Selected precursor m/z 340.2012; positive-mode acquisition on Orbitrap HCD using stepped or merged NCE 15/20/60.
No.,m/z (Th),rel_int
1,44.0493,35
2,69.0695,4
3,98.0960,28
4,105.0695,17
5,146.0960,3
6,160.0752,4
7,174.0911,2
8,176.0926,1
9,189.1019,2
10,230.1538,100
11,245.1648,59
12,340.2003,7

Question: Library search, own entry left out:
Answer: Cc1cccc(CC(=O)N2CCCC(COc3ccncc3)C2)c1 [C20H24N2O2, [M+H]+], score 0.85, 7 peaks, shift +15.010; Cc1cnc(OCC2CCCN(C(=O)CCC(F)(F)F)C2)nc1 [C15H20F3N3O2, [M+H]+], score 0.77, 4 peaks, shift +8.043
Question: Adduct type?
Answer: [M+H]+
Question: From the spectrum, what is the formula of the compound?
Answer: C20H25N3O2
Question: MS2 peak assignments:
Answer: 230.1538 C15H20NO+; 160.0752 C10H10NO+; 105.0695 C8H9+; 98.0960 C6H12N+; 69.0695 C5H9+; 44.0493 C2H6N+
Question: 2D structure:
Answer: C1CCN(C(=O)Cc2ccc(C)cc2)CC1COc1ncc(C)cn1
